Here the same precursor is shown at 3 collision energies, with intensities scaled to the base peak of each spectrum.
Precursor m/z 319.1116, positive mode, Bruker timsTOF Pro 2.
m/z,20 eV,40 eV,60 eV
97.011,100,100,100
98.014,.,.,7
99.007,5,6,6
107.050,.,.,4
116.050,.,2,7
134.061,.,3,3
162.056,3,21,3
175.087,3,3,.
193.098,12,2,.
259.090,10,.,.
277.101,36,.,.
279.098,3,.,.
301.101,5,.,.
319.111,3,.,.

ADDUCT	[M+H]+
FRAGMENTS	277.101 C14H17N2O2S+; 259.090 C14H15N2OS+; 193.098 C10H13N2O2+; 162.056 C9H8NO2+; 97.011 C5H5S+
FORMULA	C16H18N2O3S
SMILES	CC(=O)Nc1ccccc1OCC(=O)N(C)Cc1cccs1
